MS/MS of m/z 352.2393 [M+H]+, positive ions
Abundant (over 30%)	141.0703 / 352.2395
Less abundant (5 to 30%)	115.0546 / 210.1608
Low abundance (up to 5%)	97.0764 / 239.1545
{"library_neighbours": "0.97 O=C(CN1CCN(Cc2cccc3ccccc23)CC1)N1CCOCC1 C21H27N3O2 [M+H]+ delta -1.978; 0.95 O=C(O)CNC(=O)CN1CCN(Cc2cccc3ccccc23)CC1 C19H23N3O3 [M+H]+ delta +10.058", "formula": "C22H29N3O", "name": "N-cyclopentyl-2-{4-[(naphthalen-1-yl)methyl]piperazin-1-yl}acetamide", "smiles": "O=C(CN1CCN(Cc2cccc3ccccc23)CC1)NC1CCCC1", "instrument": "Bruker timsTOF Pro 2", "collision_energy": "stepped 20/40/60 eV", "ccs": "187.3"}
